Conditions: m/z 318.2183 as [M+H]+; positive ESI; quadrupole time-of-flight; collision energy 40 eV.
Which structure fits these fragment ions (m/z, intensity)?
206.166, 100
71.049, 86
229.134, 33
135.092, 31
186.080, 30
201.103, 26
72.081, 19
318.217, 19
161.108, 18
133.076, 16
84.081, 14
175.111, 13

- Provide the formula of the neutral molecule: C18H27N3O2
- Proposed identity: N-[2-(4-ethylpiperazin-1-yl)phenyl]-2-(oxolan-2-yl)acetamide
- Give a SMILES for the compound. N1(c2ccccc2NC(=O)CC2CCCO2)CCN(CC)CC1
